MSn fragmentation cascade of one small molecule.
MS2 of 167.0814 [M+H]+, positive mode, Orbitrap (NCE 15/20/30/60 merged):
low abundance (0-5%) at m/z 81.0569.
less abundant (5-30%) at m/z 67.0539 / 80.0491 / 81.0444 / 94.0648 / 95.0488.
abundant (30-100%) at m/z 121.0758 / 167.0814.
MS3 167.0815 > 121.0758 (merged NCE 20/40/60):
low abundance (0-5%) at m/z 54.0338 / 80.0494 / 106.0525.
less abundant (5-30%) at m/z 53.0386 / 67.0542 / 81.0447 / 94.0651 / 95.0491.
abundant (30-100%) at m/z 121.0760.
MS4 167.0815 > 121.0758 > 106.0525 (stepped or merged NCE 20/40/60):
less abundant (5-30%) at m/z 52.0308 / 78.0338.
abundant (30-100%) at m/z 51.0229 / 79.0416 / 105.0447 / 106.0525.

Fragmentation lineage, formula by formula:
C8H11N2O2+ -(CH2O2)-> C7H9N2+ -(CH3)-> C6H6N2+
FORMULA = C8H10N2O2
SMILES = O=C(O)C1CCc2cn[nH]c2C1
